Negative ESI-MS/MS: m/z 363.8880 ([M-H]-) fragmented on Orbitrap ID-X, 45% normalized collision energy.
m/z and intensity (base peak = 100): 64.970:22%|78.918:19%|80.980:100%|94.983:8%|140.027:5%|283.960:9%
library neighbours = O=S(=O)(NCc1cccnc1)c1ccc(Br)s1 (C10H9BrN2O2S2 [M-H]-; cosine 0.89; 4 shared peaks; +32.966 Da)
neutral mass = 364.8947
formula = C11H9BrClNO2S2
precursor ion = C11H8BrClNO2S2-
groups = sulfonamide; benzene ring; thiophene; aryl chloride; aryl bromide
name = 5-bromo-N-(4-chlorobenzyl)-2-thiophenesulfonamide
smiles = c1cc(S(=O)(=O)NCc2ccc(Cl)cc2)sc1Br
